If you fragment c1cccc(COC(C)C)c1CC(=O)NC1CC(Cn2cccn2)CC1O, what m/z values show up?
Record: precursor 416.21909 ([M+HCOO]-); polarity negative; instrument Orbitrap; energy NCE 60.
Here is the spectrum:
41.99807 7
44.99772 100
57.03406 5
59.04969 3
67.02963 5
